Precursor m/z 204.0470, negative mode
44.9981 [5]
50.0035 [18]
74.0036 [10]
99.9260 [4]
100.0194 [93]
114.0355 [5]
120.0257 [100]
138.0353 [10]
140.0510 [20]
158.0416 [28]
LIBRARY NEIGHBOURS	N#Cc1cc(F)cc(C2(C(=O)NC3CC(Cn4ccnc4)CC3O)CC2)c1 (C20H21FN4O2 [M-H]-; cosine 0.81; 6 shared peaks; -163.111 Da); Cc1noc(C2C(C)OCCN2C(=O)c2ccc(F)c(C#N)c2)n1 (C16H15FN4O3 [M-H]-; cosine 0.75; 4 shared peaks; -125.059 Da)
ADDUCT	[M-H]-
CANDIDATE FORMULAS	C11H8FNO2 (+1.8 ppm), C6H11F4NS (-2.7 ppm), C8H9F2NO3 (-3.8 ppm)
FORMULA	C11H8FNO2
FRAGMENTS	158.0416 C10H5FN-, 140.0510 C10H6N-, 138.0353 C10H4N-, 120.0257 C7H3FN-, 100.0194 C7H2N-
SMILES	N#Cc1cc(F)cc(C2(C(=O)O)CC2)c1
NAME	1-(3-cyano-5-fluorophenyl)cyclopropane-1-carboxylic acid
INSTRUMENT	Orbitrap ID-X
COLLISION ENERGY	NCE 60
